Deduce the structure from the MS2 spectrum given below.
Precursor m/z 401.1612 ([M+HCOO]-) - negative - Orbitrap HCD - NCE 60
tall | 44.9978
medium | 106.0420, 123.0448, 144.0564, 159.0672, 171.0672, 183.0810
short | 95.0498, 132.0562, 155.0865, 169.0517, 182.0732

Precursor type [M+HCOO]-; M(neutral) = 401.1612 - 44.9982 = 356.1630 Da.
Within 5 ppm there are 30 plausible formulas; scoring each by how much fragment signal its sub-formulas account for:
C17H20F4N4 +1.6 ppm, 100%
C22H20N4O -2.0 ppm, 100%
C15H17FN10 +2.3 ppm, 100%
Equal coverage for C22H20N4O and C17H20F4N4 in the MS/MS; the formula we report is C22H20N4O (-2.0 ppm, RDBE 15).
Top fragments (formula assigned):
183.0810 C13H11O-, loss of C10H10N4O2
171.0672 C9H7N4-, loss of C14H14O3
159.0672 C8H7N4-, loss of C15H14O3
144.0564 C8H6N3-, loss of C15H15NO3
Structure: Nc1ccc2ncnc(NCCc3ccc(Oc4ccccc4)cc3)c2c1 (C22H20N4O).
Is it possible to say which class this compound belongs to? Benzene and substituted derivatives / Diphenylethers
